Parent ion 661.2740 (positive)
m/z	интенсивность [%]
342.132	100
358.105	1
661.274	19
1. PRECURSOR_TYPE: [2M+Na]+
2. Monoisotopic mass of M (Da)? 319.1420
3. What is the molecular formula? C17H21NO5
4. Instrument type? Bruker timsTOF Pro 2
5. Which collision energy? 20 eV
6. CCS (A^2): 235.3
